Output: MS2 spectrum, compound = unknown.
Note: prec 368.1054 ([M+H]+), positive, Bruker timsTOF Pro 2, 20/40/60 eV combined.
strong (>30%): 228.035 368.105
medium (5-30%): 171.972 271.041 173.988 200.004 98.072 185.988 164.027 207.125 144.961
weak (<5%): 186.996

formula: C16H19Cl2N5O
smiles: Cc1nc(C(=O)NC2CCCN(c3ccc(Cl)cc3Cl)C2)n(C)n1
